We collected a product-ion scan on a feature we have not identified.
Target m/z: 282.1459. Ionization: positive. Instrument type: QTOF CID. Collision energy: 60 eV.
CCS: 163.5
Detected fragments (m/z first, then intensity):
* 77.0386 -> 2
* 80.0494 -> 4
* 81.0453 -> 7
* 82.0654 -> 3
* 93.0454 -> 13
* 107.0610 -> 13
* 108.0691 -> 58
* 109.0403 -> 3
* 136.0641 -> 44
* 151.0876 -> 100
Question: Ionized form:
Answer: [M+H]+
Question: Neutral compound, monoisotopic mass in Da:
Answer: 281.1376
Question: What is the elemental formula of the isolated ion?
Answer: C13H20N3O4+
Question: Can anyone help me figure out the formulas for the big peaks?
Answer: 151.0876 C8H11N2O+; 136.0641 C7H8N2O+; 108.0691 C6H8N2+; 107.0610 C6H7N2+; 93.0454 C5H5N2+
Question: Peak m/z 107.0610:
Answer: C6H7N2+
Question: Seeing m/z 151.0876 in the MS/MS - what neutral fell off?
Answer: C5H9NO3
Question: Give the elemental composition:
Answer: C13H19N3O4
Question: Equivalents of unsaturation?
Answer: 6
Question: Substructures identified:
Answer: carboxylic acid; amide; morpholine; pyrazole
Question: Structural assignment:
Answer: CC(C)c1cc(C(=O)N2CCOC(C(=O)O)C2)nn1C
